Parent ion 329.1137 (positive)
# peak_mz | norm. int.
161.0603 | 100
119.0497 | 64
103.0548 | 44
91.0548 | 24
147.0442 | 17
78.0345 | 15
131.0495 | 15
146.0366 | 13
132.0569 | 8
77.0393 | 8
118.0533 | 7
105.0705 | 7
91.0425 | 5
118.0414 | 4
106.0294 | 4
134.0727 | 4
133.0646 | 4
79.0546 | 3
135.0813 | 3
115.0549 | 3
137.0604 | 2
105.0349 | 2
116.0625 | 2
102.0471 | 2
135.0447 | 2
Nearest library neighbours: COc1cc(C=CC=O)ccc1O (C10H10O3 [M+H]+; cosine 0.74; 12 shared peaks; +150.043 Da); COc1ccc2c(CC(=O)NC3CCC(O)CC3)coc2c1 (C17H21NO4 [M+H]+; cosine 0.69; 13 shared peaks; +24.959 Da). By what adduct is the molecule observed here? [M+H]+. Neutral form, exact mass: 328.1059. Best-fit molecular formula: C17H16N2O5. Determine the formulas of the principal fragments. 161.0603 C10H9O2+, 147.0442 C9H7O2+, 119.0497 C8H7O+, 103.0548 C8H7+, 91.0548 C7H7+. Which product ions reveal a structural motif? 91.0548 = benzyl/tropylium, 77.0393 = phenyl. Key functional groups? carboxylic acid; amide; methoxy; benzene ring; pyridine. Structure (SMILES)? COc1cccc2c1OCC(NC(=O)c1ccc(C(=O)O)nc1)C2. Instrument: Bruker timsTOF Pro 2. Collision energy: 60 eV. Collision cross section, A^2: 183.6.
